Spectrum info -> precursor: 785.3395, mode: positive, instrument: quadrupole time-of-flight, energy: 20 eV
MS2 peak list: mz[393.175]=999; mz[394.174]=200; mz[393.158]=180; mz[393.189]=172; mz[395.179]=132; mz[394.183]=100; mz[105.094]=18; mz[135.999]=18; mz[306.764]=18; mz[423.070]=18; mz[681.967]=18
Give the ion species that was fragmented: [2M+H]+
Formula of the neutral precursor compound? C22H21FN4O2
Best-matching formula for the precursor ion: C44H43F2N8O4+
List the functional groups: amide, benzene ring, aryl fluoride
SMILES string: CC(NC(=O)C1CC12CCOc1ccc(F)cc12)c1ccc(-n2cncn2)cc1
